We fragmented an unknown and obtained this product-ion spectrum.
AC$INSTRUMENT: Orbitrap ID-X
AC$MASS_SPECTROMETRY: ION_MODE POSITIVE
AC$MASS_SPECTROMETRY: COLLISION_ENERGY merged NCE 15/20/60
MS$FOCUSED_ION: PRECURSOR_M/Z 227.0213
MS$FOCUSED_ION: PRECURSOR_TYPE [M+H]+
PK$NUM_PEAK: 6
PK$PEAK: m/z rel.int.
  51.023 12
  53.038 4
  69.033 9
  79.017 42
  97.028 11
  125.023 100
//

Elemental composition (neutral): C9H7ClN2O3
Which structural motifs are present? carboxylic acid, furan, pyrazole, aryl chloride
Best-matching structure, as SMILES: O=C(O)c1ccc(Cn2cc(Cl)cn2)o1
